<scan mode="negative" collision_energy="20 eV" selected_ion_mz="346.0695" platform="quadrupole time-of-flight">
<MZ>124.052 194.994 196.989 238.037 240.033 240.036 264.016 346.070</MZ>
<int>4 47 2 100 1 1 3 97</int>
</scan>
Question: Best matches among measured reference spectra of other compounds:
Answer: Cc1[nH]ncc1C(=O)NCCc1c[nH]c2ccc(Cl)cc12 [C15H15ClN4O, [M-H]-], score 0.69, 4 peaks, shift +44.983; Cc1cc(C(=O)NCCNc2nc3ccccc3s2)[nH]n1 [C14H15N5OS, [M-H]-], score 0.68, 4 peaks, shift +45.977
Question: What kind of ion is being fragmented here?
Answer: [M-H]-
Question: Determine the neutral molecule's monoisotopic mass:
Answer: 347.0761
Question: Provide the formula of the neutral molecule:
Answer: C13H13ClF3N5O
Question: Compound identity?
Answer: N-(2-{[3-chloro-5-(trifluoromethyl)pyridin-2-yl]amino}ethyl)-2-(1H-pyrazol-1-yl)acetamide
Question: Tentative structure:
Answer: C(C(=O)NCCNc1ncc(C(F)(F)F)cc1Cl)n1cccn1
